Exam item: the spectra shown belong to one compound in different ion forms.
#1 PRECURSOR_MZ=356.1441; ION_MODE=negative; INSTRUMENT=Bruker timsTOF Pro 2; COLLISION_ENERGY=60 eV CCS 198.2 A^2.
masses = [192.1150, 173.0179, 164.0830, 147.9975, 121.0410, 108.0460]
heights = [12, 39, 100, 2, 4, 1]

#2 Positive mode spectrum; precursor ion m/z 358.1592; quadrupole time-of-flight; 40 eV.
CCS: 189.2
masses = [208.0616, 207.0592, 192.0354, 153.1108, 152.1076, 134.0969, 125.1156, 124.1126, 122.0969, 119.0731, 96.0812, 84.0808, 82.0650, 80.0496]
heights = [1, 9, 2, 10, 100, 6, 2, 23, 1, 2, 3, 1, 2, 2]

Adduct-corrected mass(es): 357.1514 from 356.1441 as [M-H]-; 357.1519 from 358.1592 as [M+H]+.
What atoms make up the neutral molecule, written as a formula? C19H23N3O2S
Peak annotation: from the [M+H]+ precursor, 207.0592 C10H11N2OS+, 152.1076 C9H14NO+, 134.0969 C9H12N+, 124.1126 C8H14N+, 96.0812 C6H10N+
Structure, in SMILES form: COc1ccccc1-c1csc(NC(=O)C2CCN(C3CC3)CC2)n1
